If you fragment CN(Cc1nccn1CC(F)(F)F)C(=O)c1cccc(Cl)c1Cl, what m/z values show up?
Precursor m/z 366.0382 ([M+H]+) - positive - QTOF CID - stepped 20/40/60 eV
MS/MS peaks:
          MZ    abundance
=========================
     108.985            6
     144.962           27
     163.049          100
     172.957           80
     322.997            2
     366.039           73
Collision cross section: 173.4
